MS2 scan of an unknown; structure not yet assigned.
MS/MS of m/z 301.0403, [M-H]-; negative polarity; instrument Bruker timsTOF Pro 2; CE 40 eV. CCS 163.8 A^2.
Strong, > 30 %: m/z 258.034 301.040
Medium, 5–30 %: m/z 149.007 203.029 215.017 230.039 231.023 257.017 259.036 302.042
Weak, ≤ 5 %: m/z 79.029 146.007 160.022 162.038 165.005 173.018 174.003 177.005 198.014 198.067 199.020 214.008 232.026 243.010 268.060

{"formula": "C13H10N4O3S", "smiles": "Cn1c(=O)[nH]c(=O)c2nc(C=Cc3cccs3)c(O)nc21"}
